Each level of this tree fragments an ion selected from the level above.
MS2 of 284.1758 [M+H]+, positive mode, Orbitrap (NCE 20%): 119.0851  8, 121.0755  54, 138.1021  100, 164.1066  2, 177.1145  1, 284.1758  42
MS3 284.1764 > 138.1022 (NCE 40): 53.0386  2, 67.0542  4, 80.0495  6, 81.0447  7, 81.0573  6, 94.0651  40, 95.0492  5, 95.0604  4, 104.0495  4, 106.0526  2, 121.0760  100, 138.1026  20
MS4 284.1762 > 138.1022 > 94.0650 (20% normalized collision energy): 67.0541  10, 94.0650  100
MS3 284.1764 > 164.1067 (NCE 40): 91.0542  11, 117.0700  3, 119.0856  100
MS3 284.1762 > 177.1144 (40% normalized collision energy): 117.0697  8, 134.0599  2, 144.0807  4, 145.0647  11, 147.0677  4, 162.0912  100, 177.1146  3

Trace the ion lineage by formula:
C17H22N3O+ -(C10H10O)-> C7H12N3+ -(CH4N2)-> C6H8N+
C17H22N3O+ -(C7H8N2)-> C10H14NO+
C17H22N3O+ -(C6H7N2)-> C11H15NO+
What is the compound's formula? C17H21N3O. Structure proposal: c1ccc(CC(=O)NC2CCc3[nH]ncc3C2)cc1CC.
